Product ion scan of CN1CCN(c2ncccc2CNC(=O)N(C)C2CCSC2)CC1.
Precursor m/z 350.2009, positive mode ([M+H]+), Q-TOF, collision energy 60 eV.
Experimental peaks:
mz:
82.066,87.027,92.050,98.084,106.066,121.077,131.061,132.069,133.077,147.091,159.092,176.083
abundance:
10,15,23,9,4,22,4,6,100,6,6,3
annotation:
C5H8N+,C4H7S+,C6H6N+,C5H10N2+,-,C7H9N2+,C8H7N2+,C8H8N2+,C8H9N2+,C9H11N2+,C10H11N2+,C9H10N3O+
